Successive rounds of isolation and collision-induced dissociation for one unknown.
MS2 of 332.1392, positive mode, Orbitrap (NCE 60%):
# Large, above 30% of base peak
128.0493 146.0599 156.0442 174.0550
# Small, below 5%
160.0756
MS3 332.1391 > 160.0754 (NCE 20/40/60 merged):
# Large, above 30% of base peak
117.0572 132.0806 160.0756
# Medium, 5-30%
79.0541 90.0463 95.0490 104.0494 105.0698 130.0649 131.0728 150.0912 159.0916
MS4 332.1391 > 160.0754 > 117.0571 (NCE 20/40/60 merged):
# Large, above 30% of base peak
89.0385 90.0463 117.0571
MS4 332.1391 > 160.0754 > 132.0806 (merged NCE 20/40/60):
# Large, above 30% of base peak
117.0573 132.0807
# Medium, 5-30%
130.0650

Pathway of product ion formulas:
C20H18N3O2+ -(C10H8N2O)-> C10H10NO+ -(C2H3O)-> C8H7N+
C20H18N3O2+ -(C10H8N2O)-> C10H10NO+ -(CO)-> C9H10N+
{"adduct": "[M+H]+", "formula": "C20H17N3O2", "smiles": "c12cccc(C(N)=O)c1CCCN2C(=O)c1cccc2cccnc12", "name": "1-(quinoline-8-carbonyl)-1,2,3,4-tetrahydroquinoline-5-carboxamide"}
